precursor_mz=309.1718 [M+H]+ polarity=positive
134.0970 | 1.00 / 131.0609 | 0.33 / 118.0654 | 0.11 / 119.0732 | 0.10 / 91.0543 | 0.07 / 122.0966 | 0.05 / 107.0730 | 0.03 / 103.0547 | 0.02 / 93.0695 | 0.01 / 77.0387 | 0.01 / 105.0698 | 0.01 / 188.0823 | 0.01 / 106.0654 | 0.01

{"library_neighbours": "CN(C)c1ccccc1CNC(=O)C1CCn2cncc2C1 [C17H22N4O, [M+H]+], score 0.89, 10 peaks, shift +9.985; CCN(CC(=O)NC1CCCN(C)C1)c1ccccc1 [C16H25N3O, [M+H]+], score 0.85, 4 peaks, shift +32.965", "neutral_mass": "308.1637", "formula": "C18H20N4O", "groups": "amide, aniline nitrogen, benzene ring, pyrazole", "smiles": "CN(C)c1ccccc1CNC(=O)Cn1ncc2ccccc21", "name": "N-{[2-(dimethylamino)phenyl]methyl}-2-(1H-indazol-1-yl)acetamide", "instrument": "Bruker timsTOF Pro 2", "collision_energy": "40 eV", "ccs": "174.6"}
